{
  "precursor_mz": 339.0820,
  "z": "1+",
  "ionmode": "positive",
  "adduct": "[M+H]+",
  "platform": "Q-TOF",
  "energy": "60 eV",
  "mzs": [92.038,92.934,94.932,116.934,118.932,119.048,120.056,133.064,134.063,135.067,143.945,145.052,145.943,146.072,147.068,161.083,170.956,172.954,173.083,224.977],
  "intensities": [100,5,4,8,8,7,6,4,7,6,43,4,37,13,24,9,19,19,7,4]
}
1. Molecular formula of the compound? C14H19BrN4O
2. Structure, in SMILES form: COCC1(C)CCN(c2nnc3ccc(Br)cn23)CC1
